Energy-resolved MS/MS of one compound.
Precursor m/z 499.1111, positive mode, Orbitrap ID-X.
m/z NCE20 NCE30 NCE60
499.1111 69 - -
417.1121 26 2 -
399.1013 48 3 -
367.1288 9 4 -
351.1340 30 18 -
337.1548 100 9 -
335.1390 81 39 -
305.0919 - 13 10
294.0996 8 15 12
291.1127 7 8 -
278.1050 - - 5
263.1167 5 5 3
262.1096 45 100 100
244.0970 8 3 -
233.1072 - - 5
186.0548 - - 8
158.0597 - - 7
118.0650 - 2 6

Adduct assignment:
[M+H]+
Assigned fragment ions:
399.1013 C20H19N2O5S+, 337.1548 C20H21N2O3+, 335.1390 C20H19N2O3+, 305.0919 C18H13N2O3+
What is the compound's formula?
C23H22N4O5S2
Canonical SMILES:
CCOC(=O)C1(C)C=C(Nc2ccc(S(=O)(=O)Nc3nccs3)cc2)C(=O)N1c1ccccc1
